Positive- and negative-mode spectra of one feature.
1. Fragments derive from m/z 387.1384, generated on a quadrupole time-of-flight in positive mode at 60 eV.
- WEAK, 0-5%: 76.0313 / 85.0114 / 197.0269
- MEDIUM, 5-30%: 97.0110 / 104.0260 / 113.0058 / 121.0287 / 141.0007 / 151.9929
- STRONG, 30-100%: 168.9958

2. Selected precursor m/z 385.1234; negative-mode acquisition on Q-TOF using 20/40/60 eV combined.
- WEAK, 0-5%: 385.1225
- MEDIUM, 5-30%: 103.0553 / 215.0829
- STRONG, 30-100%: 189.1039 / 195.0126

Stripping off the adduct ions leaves 386.1311 from 387.1384 as [M+H]+; 386.1307 from 385.1234 as [M-H]-.
formula	C20H22N2O4S
fragments	from the [M+H]+ precursor, 168.9958 C7H5O3S+, 141.0007 C6H5O2S+, 113.0058 C5H5OS+, 104.0260 C7H4O+, 97.0110 C5H5S+
name	N-cyclopropyl-3-[2-(ethanesulfonyl)benzamido]-4-methylbenzamide
smiles	CCS(=O)(=O)c1ccccc1C(=O)Nc1cc(C(=O)NC2CC2)ccc1C
